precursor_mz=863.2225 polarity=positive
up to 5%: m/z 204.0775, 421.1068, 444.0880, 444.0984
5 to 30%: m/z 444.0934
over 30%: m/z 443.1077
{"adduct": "[2M+Na]+", "formula": "C20H21FN2O5S", "instrument": "Bruker timsTOF Pro 2", "collision_energy": "40 eV"}
